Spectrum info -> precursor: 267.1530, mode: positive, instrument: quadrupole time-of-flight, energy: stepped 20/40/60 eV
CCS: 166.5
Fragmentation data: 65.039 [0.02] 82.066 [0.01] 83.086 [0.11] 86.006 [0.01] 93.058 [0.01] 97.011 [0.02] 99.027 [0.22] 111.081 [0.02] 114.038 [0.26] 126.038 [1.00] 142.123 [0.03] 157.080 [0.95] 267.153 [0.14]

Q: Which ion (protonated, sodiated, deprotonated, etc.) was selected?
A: [M+H]+
Q: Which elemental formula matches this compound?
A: C14H22N2OS
Q: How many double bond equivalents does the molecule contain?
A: 5
Q: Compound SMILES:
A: C1CCCC1CC(=O)N(C)Cc1ncc(CC)s1
